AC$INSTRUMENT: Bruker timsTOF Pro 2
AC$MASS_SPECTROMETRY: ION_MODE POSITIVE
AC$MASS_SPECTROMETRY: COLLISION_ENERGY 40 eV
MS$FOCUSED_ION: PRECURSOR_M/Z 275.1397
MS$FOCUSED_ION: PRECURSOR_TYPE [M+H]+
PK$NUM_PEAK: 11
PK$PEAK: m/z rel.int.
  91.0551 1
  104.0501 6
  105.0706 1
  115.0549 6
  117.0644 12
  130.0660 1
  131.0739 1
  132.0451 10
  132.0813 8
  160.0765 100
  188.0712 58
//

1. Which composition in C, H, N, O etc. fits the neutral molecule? C15H18N2O3
2. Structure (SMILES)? O=C(c1cccc(N2CCCC2=O)c1)N1CCOCC1
